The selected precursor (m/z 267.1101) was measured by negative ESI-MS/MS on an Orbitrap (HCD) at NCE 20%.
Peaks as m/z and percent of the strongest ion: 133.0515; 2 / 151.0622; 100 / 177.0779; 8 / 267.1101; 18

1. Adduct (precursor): [M-H]-
2. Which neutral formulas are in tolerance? C11H16N4O4 (+0.8 ppm), C9H18F2N4OS (+1.6 ppm), C11H24O3S2 (+2.6 ppm); 7 CHNOPSFCl formulas within 5 ppm
3. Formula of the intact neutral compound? C11H16N4O4
4. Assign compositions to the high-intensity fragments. 177.0779 C8H9N4O-; 151.0622 C6H7N4O-
5. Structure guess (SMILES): OCC1OC(n2cnc3c2NC=NCC3O)CC1O
6. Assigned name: pentostatin
7. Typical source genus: Streptomyces
